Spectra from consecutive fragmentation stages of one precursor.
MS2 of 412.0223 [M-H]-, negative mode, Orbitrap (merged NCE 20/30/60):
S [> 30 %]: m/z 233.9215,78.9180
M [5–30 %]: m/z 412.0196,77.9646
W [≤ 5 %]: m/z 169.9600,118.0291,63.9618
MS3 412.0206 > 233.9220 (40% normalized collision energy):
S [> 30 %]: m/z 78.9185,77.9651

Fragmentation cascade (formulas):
C17H19BrNO4S- -(C11H14O2)-> C6H5BrNO2S-
Q: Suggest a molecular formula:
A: C17H20BrNO4S
Q: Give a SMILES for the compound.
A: Cc1ccc(C(CNS(=O)(=O)c2ccccc2Br)OCCO)cc1
